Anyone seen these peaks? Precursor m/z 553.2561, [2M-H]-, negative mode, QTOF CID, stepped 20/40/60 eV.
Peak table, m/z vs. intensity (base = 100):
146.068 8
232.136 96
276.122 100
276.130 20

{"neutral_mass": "277.1314", "formula": "C15H19NO4", "precursor_ion": "C30H37N2O8-", "groups": "carboxylic acid, amide, methoxy, benzene ring", "smiles": "COC1(C(=O)Nc2cc(C(=O)O)c(C)cc2C)CCC1"}
